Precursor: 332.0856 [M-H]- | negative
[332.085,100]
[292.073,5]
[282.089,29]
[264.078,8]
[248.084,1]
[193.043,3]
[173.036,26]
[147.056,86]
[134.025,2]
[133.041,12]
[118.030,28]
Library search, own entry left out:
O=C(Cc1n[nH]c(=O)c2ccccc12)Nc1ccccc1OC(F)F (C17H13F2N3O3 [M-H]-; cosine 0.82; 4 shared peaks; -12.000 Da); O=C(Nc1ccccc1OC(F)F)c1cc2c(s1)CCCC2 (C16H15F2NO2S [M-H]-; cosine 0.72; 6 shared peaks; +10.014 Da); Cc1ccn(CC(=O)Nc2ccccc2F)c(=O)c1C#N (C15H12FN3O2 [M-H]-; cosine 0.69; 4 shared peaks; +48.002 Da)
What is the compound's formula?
C16H13F2N3O3
Can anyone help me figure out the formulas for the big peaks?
282.089 C15H12N3O3-, 147.056 C8H7N2O-, 118.030 C7H4NO-
SMILES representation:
Cc1ccn(CC(=O)Nc2ccccc2OC(F)F)c(=O)c1C#N
Name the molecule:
2-(3-cyano-4-methyl-2-oxo-1,2-dihydropyridin-1-yl)-N-[2-(difluoromethoxy)phenyl]acetamide
Instrument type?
Bruker timsTOF Pro 2
CE:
20 eV
CCS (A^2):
173.5
